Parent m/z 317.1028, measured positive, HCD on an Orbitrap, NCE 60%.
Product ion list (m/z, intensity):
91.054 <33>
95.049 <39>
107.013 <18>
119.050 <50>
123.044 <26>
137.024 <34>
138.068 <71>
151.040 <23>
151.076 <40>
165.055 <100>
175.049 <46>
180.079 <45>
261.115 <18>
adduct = [M+H]+
neutral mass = 316.0947
formula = C17H16O6
rdbe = 10
smiles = c12ccc(OCC(=O)c3ccc(OC)c(OC)c3)cc1OCO2
